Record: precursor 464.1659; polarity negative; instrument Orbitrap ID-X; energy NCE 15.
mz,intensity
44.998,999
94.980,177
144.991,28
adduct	[M+HCOO]-
neutral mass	419.1679
formula	C21H26FN3O3S
smiles	COc1ccc(-c2nc(C)c(C(=O)N(C)C3CCC(NC(C)=O)CC3)s2)c(F)c1
